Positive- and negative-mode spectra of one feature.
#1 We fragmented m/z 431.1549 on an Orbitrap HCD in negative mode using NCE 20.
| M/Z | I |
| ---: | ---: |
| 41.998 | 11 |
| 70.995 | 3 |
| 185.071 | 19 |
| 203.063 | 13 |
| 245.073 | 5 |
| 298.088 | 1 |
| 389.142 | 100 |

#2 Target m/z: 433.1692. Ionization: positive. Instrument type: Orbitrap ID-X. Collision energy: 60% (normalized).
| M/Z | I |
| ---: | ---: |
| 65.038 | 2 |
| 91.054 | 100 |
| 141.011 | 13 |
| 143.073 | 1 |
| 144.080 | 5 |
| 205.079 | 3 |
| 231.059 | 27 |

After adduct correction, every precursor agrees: 432.1622 from 431.1549 as [M-H]-; 432.1619 from 433.1692 as [M+H]+.
Give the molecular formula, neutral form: C24H24N4O2S
Top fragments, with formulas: from the [M+H]+ precursor, 231.059 C12H11N2OS+; 205.079 C11H13N2S+; 144.080 C10H10N+; 141.011 C5H5N2OS+; 91.054 C7H7+
Give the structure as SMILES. CC(=O)N(Cc1ccccc1)c1nc(C)c(C(=O)NCCc2c[nH]c3ccccc23)s1
